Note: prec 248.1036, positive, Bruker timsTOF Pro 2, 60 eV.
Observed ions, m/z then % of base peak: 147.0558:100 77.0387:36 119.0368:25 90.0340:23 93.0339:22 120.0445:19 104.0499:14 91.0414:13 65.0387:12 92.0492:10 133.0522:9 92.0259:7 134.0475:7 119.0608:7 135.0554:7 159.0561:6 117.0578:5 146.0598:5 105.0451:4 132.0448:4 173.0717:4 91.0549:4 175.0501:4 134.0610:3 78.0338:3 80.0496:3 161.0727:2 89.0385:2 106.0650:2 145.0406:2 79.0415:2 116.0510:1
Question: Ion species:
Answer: [M+H]+
Question: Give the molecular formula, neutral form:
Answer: C12H13N3O3
Question: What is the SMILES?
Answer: NC(=O)C1CN(c2nc3ccccc3o2)CCO1
